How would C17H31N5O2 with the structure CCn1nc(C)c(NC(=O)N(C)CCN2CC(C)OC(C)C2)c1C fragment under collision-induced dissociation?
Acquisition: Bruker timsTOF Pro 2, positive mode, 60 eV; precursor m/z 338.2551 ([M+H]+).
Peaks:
# m/z RelativeIntensity
195.124 100
138.103 89
142.123 74
223.155 74
138.067 50
166.098 46
70.065 38
84.081 38
110.072 25
98.097 19
86.060 16
95.061 14
124.113 13
69.045 10
96.081 10
CCS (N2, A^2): 186.1
